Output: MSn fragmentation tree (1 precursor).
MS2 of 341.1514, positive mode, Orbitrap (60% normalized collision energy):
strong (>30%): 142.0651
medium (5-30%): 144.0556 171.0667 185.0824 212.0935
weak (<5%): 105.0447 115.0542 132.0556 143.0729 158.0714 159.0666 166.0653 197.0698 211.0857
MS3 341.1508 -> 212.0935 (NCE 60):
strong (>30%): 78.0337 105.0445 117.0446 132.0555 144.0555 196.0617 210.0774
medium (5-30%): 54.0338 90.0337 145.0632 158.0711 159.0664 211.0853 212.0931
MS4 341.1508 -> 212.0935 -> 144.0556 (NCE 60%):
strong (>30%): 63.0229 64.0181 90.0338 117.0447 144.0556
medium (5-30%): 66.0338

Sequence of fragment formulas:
C20H17N6+ -(C9H7N)-> C11H10N5+
1. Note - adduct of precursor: [M+H]+
2. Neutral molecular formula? C20H16N6
3. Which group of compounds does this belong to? Quinolines and derivatives
4. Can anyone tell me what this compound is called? NVP-BVU972
5. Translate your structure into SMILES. Cn1cc(-c2ccc3ncc(Cc4ccc5ncccc5c4)n3n2)cn1
